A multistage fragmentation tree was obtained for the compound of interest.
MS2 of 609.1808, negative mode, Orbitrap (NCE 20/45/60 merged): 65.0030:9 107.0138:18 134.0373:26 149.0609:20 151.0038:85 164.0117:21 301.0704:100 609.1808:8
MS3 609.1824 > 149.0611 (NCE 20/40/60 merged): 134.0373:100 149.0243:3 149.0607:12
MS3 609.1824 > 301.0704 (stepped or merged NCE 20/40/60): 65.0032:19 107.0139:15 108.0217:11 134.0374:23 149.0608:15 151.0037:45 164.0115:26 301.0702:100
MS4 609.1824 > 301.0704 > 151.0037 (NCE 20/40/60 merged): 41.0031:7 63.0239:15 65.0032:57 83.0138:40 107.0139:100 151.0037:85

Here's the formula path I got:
C28H33O15- -(C19H24O13)-> C9H9O2-
C28H33O15- -(C12H20O9)-> C16H13O6- -(C9H10O2)-> C7H3O4-
{"adduct": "[M-H]-", "formula": "C28H34O15", "class": "Flavonoids / Flavonoid glycosides", "smiles": "COc1cc(C2CC(=O)c3c(O)cc(OC4OC(CO)C(O)C(O)C4OC4OC(C)C(O)C(O)C4O)cc3O2)ccc1O"}
